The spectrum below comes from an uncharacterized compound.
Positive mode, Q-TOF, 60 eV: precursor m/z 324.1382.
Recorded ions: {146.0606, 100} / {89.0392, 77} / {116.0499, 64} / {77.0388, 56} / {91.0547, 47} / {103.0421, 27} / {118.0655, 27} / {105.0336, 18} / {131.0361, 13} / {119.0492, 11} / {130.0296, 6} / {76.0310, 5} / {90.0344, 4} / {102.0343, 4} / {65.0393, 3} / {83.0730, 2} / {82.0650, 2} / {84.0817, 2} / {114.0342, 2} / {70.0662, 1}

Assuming [M+H]+, what neutral mass results? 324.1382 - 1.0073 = 323.1309 Da.
Elemental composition C15H21N3O3S (+1.7 ppm, RDBE 7), picked from 41 formulas within 10 ppm.
Taking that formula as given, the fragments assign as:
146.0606 C9H8NO+, loss of C6H14N2O2S
116.0499 C8H6N+, loss of C7H16N2O3S
91.0547 C7H7+, loss of C8H15N3O3S; benzyl/tropylium
89.0392 C7H5+, loss of C8H17N3O3S
77.0388 C6H5+, loss of C9H17N3O3S; phenyl
Here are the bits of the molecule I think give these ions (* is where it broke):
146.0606 *Cc1ccc(C#N)c(OC)c1
116.0499 *Cc1ccc(C#N)c(*)c1
It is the C15H21N3O3S compound drawn as CNS(=O)(=O)C1CCCN(Cc2ccc(C#N)c(OC)c2)C1.
